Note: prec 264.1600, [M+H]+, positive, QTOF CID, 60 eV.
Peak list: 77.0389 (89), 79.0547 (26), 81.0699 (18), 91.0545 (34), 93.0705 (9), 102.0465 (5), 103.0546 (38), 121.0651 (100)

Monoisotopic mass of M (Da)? 263.1521
Formula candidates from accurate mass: C12H22FNO4 (-2.1 ppm), C15H21NO3 (+2.2 ppm), C13H23F2NS (+3.0 ppm), C13H18FN5 (-7.2 ppm); 8 CHNOPSFCl formulas within 10 ppm
Candidate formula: C15H21NO3
Is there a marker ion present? 91.0545 = benzyl/tropylium; 77.0389 = phenyl
What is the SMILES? N(C(=O)Cc1ccc(C)c(O)c1)C1CCC(O)CC1
